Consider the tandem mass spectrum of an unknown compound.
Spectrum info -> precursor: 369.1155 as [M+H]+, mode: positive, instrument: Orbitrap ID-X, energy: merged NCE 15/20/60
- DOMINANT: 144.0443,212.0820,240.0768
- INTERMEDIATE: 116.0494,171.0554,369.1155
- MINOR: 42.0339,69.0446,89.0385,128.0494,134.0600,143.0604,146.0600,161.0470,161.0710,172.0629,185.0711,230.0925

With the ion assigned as [M+H]+, the free molecule has mass 369.1155 - 1.0073 = 368.1082.
formula_candidates=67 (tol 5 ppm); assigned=C19H14F2N4O2; error=-0.7 ppm; rdbe=14
My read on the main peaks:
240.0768 C13H10N3O2+, loss of C6H5F2N
212.0820 C12H10N3O+, loss of C7H5F2NO
171.0554 C10H7N2O+, loss of C9H8F2N2O
116.0494 C8H6N+, loss of C11H9F2N3O2
Substructure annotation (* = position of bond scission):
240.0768 *C(=O)Cn1c(-c2nnc(C)o2)cc2ccccc21
212.0820 *Cn1c(-c2nnc(C)o2)cc2ccccc21
171.0554 *NC(=O)Cn1c(*)cc2ccccc21
116.0494 *c1cc2ccccc2n1*
Note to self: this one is Cc1nnc(-c2cc3ccccc3n2CC(=O)Nc2ccc(F)cc2F)o1, C19H14F2N4O2.
